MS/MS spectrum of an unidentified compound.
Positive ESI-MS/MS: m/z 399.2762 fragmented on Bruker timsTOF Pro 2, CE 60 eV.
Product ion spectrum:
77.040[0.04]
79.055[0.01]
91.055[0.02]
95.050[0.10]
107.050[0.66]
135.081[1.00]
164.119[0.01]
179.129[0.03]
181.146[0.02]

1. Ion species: [M+H]+
2. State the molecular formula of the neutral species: C23H34N4O2
3. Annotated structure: c1cc(OCC(C)C)ccc1C(C)(C)C(=O)N1CCC(c2n[nH]c(CC)n2)CC1
